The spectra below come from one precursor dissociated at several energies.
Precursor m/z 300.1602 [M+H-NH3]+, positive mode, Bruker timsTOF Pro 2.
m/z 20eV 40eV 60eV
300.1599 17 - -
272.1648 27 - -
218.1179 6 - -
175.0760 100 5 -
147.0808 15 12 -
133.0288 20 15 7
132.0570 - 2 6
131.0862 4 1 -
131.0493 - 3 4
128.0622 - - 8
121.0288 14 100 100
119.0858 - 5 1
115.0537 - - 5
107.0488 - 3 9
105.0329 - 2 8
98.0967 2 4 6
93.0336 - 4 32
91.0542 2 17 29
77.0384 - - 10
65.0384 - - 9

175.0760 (C11H11O2+) is most intense at low collision energy but is overtaken by 121.0288 (C7H5O2+) at high collision energy.
Formula	C18H24N2O3
Smiles	CN(C(=O)c1ccccc1OCC1CC1)C1(C(N)=O)CCCC1
Name	N-(1-carbamoylcyclopentyl)-2-(cyclopropylmethoxy)-N-methylbenzamide
